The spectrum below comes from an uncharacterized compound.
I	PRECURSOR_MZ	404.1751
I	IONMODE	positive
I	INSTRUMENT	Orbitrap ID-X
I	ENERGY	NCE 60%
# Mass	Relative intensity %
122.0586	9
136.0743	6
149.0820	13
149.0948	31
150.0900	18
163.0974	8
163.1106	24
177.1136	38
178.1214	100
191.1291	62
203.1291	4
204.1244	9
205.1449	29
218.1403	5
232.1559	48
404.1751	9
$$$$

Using [M+H]+, the arithmetic 404.1751 - 1.0073 gives 403.1678 Da for M.
With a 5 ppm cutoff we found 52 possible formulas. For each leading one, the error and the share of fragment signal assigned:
C19H25N5O3S 0.0 ppm, 100%
C17H27F2N5S2 +0.6 ppm, 100%
C17H19F2N9O -0.6 ppm, 100%
C20H18FN9 +2.2 ppm, 100%
Tied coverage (C19H25N5O3S / C20H18FN9). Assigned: C19H25N5O3S | 0.0 ppm | RDBE 10
Main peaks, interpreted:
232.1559 C12H18N5+, loss of C7H8O3S
205.1449 C11H17N4+, loss of C8H9NO3S
191.1291 C10H15N4+, loss of C9H11NO3S
178.1214 C9H14N4+, loss of C10H12NO3S
177.1136 C9H13N4+, loss of C10H13NO3S
163.1106 C9H13N3+, loss of C10H13N2O3S
150.0900 C7H10N4+, loss of C12H16NO3S
149.0948 C8H11N3+, loss of C11H15N2O3S
149.0820 C7H9N4+, loss of C12H17NO3S
Observed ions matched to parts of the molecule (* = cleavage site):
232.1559 *N1CCN(C2=CC3=NC(CC)CN3C=N2)CC1
149.0948 *C1=CC2=NC(CC)CN2C=N1
Which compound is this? 1-{2-ETHYL-2H,3H-IMIDAZO[1,2-C]PYRIMIDIN-7-YL}-4-(3-METHOXYBENZENESULFONYL)PIPERAZINE, C19H25N5O3S, SMILES O=S(=O)(c1cccc(OC)c1)N1CCN(C2=CC3=NC(CC)CN3C=N2)CC1.
